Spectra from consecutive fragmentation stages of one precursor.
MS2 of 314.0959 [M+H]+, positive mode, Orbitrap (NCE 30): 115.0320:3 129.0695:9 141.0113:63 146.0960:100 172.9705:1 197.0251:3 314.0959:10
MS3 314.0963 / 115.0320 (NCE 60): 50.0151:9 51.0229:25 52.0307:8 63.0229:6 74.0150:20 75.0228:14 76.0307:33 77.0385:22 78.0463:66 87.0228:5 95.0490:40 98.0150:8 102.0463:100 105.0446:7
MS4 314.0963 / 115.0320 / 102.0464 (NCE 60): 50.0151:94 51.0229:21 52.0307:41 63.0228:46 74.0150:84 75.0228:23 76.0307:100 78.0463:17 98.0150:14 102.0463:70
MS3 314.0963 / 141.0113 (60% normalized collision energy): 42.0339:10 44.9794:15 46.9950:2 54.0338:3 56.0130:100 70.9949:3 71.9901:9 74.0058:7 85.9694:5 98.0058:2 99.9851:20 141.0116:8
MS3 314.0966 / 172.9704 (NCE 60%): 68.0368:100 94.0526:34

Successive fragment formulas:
C16H16N3O2S+, minus C12H9NO2 gives C4H7N2S+
C16H16N3O2S+, minus C11H11NO gives C5H5N2OS+
1. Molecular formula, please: C16H15N3O2S
2. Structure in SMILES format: Cc1cc(N2C(=O)C3CCC(c4ccccc4)N3C2=O)sn1
